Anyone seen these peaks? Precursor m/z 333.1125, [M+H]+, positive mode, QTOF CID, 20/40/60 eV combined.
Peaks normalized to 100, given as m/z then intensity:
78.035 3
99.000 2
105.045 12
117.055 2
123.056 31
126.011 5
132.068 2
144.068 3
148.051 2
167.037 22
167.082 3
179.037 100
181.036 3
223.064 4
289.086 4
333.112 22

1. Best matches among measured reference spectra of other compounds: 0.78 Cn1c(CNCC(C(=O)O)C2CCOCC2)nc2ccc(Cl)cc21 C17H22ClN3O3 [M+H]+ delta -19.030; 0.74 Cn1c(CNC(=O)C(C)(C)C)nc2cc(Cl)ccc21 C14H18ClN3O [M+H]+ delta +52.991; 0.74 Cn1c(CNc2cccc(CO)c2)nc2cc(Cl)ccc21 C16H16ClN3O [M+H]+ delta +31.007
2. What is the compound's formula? C16H17ClN4O2
3. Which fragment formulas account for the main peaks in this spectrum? 289.086 C14H14ClN4O+; 179.037 C9H8ClN2+; 167.037 C8H8ClN2+; 123.056 C6H7N2O+; 105.045 C6H5N2+
4. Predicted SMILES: Cn1c(CNc2ccc(OCCO)nc2)nc2cc(Cl)ccc21
5. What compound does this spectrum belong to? 2-[(5-{[(5-chloro-1-methyl-1H-1,3-benzodiazol-2-yl)methyl]amino}pyridin-2-yl)oxy]ethan-1-ol
